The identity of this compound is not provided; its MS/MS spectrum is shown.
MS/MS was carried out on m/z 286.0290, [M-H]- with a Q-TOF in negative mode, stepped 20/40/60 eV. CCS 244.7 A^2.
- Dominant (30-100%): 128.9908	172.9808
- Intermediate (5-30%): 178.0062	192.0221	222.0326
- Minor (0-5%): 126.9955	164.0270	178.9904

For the [M-H]- case the neutral comes to 286.0290 + 1.0073 = 287.0363 Da.
Accurate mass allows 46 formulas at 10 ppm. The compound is C12H11ClFNO4 (+0.7 ppm, 7 rings plus double bonds).
Explained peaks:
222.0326 C11H9ClNO2-, loss of CHFO2
192.0221 C10H7ClNO-, loss of C2H3FO3
178.0062 C9H5ClNO-, loss of C3H5FO3
128.9908 C6H3ClF-, loss of C6H7NO4
Portions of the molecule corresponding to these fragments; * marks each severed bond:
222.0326 *c1ccc(Cl)cc1C(=O)N1CCOCC1*
128.9908 *c1cc(Cl)ccc1F
Assigned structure O=C(O)C1COCCN1C(=O)c1cc(Cl)ccc1F; molecular formula C12H11ClFNO4.
